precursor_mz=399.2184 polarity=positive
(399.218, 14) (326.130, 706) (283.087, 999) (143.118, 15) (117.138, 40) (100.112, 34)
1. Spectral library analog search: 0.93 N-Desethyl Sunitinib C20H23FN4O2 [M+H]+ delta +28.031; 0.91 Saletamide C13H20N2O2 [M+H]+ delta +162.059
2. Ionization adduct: [M+H]+
3. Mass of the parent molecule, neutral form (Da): 398.2118
4. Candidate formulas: C22H27FN4O2 (-1.7 ppm), C19H36F2O2S2 (-3.4 ppm), C16H32ClFN4O4 (+3.8 ppm), C16H33Cl2FN6 (-4.2 ppm), C12H31ClN10OS (+4.9 ppm); 36 CHNOPSFCl formulas within 5 ppm
5. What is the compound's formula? C22H27FN4O2
6. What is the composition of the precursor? C22H28FN4O2+
7. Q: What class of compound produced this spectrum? Indoles and derivatives / Indolines
8. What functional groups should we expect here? amide; lactam; tertiary amine; benzene ring; aryl fluoride
9. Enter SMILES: CCN(CC)CCNC(=O)c1c(C)[nH]c(C=C2C(=O)Nc3ccc(F)cc32)c1C
10. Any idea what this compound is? Sunitinib
11. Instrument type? Orbitrap ID-X
12. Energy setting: NCE 30%
